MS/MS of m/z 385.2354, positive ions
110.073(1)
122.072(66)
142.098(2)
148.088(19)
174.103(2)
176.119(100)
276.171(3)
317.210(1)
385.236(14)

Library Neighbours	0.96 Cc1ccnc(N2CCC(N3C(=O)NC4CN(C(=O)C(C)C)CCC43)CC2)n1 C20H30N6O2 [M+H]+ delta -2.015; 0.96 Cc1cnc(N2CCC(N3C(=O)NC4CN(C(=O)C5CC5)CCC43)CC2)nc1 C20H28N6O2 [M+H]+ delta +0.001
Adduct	[M+H]+
Formula	C20H28N6O2
Fragments	176.119 C10H14N3+; 148.088 C8H10N3+; 122.072 C6H8N3+
Smiles	Cc1ccnc(N2CCC(N3C(=O)NC4CN(C(=O)C5CC5)CCC43)CC2)n1
Instrument	Bruker timsTOF Pro 2
Collision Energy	40 eV
Ccs	180.4
